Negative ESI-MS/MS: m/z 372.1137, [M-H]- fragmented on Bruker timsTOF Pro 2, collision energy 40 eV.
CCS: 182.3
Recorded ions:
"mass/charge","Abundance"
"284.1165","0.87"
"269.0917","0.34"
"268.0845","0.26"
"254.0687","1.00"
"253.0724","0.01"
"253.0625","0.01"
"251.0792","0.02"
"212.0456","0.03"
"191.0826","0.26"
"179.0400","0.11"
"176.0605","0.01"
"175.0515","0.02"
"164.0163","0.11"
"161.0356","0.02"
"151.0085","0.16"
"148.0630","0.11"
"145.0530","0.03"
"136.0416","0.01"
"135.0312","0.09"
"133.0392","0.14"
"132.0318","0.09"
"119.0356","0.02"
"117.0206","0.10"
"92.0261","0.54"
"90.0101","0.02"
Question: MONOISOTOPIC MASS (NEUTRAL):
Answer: 373.1209
Question: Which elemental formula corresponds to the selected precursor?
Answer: C17H18N5O3S-
Question: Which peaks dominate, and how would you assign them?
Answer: 179.0400 C7H7N4S-, 151.0085 C5H3N4S-, 92.0261 C4H2N3-
Question: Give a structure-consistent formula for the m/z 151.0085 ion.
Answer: C5H3N4S-
Question: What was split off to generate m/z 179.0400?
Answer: C10H11NO3
Question: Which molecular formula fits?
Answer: C17H19N5O3S
Question: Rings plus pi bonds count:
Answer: 11
Question: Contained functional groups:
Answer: amide; methoxy; aniline nitrogen; nitrile; thioether; benzene ring; pyrimidine
Question: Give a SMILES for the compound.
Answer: COc1ccc(CNC(=O)C(C)Sc2ncc(C#N)c(N)n2)cc1OC
